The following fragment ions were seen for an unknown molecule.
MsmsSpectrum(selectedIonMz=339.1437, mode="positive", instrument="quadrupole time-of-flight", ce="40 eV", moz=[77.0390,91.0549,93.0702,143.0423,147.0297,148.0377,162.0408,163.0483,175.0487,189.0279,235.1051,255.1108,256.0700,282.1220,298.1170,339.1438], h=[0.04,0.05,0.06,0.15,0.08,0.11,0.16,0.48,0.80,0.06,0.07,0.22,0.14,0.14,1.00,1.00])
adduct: [M+H]+
formula: C16H17F3N4O
smiles: c1nccc(N2CC3CCCC3(c3nnc(C)o3)C2)c1C(F)(F)F
